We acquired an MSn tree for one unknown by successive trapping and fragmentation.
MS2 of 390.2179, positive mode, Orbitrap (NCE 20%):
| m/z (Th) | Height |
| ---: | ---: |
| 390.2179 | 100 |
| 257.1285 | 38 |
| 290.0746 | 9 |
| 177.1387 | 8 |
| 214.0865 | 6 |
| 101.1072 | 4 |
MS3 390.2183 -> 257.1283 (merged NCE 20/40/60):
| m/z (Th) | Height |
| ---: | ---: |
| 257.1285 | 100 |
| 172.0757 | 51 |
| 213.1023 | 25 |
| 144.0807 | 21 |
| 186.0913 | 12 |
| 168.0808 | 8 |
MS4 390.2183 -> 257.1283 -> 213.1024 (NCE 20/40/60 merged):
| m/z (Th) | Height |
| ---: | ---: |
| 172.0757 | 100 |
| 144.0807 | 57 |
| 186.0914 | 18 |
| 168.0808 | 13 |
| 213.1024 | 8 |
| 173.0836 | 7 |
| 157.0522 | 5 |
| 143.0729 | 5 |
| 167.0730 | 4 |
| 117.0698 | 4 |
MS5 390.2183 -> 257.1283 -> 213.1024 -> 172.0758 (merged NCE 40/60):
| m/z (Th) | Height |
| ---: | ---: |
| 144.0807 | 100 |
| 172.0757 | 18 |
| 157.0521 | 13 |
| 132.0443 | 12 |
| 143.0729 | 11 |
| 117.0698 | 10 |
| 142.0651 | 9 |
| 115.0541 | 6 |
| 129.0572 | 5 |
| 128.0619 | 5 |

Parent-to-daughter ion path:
C24H28N3O2+ -(C9H11N)-> C15H17N2O2+ -(C2H4O)-> C13H13N2O+ -(C2H3N)-> C11H10NO+
Question: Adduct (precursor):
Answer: [M+H]+
Question: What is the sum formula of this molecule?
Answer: C24H27N3O2
Question: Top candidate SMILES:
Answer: Cc1ccc2cc(CCC(=O)NCCN3CCc4ccccc4C3)c(=O)[nH]c2c1
Question: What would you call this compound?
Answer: 3-(2-HYDROXY-7-METHYLQUINOLIN-3-YL)-N-[2-(1,2,3,4-TETRAHYDROISOQUINOLIN-2-YL)ETHYL]PROPANAMIDE
